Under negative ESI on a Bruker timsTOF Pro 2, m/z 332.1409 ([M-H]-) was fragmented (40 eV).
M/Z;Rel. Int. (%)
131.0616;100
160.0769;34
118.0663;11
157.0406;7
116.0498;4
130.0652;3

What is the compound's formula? C20H19N3O2
Q: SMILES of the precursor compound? C1CC(=O)N(CC(=O)Nc2cc(C#N)ccc2C)c2ccccc2C1
